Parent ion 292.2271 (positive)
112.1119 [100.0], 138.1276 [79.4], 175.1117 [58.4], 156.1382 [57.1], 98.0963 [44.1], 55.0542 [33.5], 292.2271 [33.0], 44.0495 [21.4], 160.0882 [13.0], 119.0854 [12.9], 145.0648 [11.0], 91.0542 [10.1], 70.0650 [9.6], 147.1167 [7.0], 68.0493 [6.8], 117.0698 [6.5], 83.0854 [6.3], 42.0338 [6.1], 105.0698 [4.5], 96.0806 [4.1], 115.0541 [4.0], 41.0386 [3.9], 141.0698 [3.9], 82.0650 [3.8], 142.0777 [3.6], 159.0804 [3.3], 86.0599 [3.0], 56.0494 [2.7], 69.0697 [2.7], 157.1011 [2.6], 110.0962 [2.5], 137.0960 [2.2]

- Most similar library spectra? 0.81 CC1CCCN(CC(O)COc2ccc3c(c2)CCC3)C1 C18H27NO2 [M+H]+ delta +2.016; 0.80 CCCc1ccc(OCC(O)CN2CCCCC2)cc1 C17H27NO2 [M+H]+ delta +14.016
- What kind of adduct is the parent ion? [M+H]+
- Candidate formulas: C18H29NO2 (0.0 ppm), C11H29N7S (-2.4 ppm), C13H30ClN5 (+2.9 ppm), C15H30FNO3 (-3.9 ppm)
- Which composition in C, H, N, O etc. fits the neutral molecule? C18H29NO2
- Annotate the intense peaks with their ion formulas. 175.1117 C12H15O+, 160.0882 C11H12O+, 156.1382 C9H18NO+, 138.1276 C9H16N+, 112.1119 C7H14N+, 98.0963 C6H12N+, 55.0542 C4H7+, 44.0495 C2H6N+
- Suggested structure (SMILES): Cc1cc(C)c(C)c(OCC(O)CN2CCCCC2C)c1
- Instrument: Orbitrap ID-X, MSn scans merged into one pseudo-MS2
- Energy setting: NCE 20/40/45/60 merged
